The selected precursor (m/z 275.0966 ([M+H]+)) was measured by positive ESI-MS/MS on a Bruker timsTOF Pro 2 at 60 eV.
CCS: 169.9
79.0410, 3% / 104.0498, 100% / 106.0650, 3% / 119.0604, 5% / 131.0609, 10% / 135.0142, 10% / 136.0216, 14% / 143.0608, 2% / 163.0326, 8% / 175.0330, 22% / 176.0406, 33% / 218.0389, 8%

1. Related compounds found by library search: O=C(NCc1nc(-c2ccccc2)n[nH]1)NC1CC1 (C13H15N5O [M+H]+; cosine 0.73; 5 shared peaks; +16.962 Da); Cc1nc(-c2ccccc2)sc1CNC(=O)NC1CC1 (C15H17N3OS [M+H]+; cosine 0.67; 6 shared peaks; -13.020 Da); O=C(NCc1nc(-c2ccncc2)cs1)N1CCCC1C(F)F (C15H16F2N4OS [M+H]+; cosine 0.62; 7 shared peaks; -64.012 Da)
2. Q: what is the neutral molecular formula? C13H14N4OS
3. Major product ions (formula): 176.0406 C9H8N2S+, 175.0330 C9H7N2S+, 163.0326 C8H7N2S+
4. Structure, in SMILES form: O=C(NCc1nc(-c2ccncc2)cs1)NC1CC1
